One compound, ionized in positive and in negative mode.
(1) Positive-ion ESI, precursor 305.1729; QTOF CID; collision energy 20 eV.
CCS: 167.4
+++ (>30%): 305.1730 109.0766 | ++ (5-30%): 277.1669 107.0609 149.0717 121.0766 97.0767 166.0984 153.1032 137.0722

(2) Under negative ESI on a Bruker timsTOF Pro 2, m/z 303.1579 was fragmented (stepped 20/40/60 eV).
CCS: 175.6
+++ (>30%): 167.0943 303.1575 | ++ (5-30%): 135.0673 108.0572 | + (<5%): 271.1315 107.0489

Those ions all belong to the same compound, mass 304.1656 from 305.1729 as [M+H]+; 304.1652 from 303.1579 as [M-H]-.
formula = C14H20N6O2
fragments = from the [M-H]- precursor, 271.1315 C13H15N6O-; 167.0943 C7H11N4O-; 135.0673 C6H7N4-; 108.0572 C5H6N3-
smiles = COC1CN(C(=O)Cn2nc(C)cc2C)CC1c1c[nH]nn1
